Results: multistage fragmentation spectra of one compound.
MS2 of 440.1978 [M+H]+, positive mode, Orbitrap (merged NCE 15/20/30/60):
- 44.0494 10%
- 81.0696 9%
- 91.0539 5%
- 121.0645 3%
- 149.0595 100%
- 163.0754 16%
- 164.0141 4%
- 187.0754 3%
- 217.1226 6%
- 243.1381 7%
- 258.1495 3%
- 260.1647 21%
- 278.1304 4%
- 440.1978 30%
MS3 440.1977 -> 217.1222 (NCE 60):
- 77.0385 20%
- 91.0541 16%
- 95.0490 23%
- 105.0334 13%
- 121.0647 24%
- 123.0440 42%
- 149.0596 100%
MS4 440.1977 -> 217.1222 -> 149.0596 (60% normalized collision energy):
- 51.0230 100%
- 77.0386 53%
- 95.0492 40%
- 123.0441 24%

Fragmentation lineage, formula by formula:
C24H27FN3O4+ -(C10H10FN3O2)-> C14H17O2+ -(C5H8)-> C9H9O2+
{"formula": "C24H26FN3O4", "smiles": "CC1c2cc3c(cc2C2(CCCC2)CN1C(=O)Nc1ccc(F)c(C(N)=O)c1)OCCO3"}
